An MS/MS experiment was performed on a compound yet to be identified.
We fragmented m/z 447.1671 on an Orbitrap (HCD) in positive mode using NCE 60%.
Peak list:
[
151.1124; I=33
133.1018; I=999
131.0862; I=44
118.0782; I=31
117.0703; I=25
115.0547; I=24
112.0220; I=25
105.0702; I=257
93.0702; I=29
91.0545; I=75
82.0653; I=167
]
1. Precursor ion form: [M+H]+
2. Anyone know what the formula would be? C19H25F3N4O3S
3. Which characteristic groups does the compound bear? sulfonamide, benzene ring, piperidine, trifluoromethyl
4. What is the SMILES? Cc1cc(C)c(C)c(S(=O)(=O)N2CCC(n3nc(C(F)(F)F)n(C)c3=O)CC2)c1C
